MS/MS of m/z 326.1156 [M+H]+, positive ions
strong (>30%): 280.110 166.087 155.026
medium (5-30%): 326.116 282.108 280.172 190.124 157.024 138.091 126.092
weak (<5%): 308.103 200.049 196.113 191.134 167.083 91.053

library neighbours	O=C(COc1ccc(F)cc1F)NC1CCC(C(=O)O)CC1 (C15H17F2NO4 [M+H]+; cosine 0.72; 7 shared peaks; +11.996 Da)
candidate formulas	C16H20ClNO4 (+0.7 ppm), C17H15N3O4 (+6.4 ppm), C9H19N5O6S (+8.4 ppm); 56 CHNOPSFCl formulas within 10 ppm
formula	C16H20ClNO4
neutral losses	CH2O2 (formic acid (or H2O + CO)) to 280.110
smiles	c1c(Cl)ccc(OCC(=O)NC2CCC(C(=O)O)CC2)c1C
instrument	Bruker timsTOF Pro 2
collision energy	20 eV
ccs	179.7
